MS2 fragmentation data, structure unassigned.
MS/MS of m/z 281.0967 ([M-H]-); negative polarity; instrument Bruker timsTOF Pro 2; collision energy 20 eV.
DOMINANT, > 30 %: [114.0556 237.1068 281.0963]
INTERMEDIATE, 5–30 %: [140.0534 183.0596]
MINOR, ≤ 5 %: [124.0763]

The [M-H]- assignment implies a neutral mass of 281.0967 + 1.0073 = 282.1040 Da.
At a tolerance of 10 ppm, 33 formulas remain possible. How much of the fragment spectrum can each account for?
C13H18N2O3S +0.6 ppm, 100%
C10H19FN2O4S -3.5 ppm, 100%
C7H19N6O2PS +4.2 ppm, 100%
C8H13F3N6O2 -4.4 ppm, 100%
C10H16F2N2O5 +4.4 ppm, 100%
Fragment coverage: C13H18N2O3S equals C8H13F3N6O2. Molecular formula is C13H18N2O3S (+0.6 ppm, RDBE 6).
With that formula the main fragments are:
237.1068 C12H17N2OS-, loss of carbon dioxide (CO2)
183.0596 C8H11N2OS-, loss of C5H6O2
140.0534 C7H10NS-, loss of C6H7NO3
114.0556 C5H8NO2-, loss of C8H9NOS
Confirmed: Cc1nc(CCCC(=O)N2CCC(C(=O)O)C2)cs1 (C13H18N2O3S).
